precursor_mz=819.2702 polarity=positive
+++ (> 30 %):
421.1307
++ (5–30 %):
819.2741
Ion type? [2M+Na]+
Suggest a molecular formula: C20H22N4O3S
Calc. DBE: 12
MS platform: Bruker timsTOF Pro 2
Collision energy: 20 eV
Collision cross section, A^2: 282.0
